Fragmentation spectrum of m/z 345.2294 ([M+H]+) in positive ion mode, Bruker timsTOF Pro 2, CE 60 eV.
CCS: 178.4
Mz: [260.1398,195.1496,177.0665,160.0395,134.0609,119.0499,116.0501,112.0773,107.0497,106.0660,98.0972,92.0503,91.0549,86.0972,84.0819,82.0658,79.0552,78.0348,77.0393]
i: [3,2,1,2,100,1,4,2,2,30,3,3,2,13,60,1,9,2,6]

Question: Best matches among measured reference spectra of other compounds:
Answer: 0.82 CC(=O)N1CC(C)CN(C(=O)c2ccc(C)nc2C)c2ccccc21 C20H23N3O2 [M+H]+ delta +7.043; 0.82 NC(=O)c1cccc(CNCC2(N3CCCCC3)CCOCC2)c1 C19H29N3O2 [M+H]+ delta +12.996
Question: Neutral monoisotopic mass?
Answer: 344.2212
Question: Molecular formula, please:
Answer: C19H28N4O2
Question: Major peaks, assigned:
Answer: 134.0609 C8H8NO+, 106.0660 C7H8N+, 84.0819 C5H10N+
Question: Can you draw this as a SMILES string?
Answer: NC(=O)c1cccc(CNC(=O)N2CCCC2CN2CCCCC2)c1
Question: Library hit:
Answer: N-[(3-carbamoylphenyl)methyl]-2-[(piperidin-1-yl)methyl]pyrrolidine-1-carboxamide
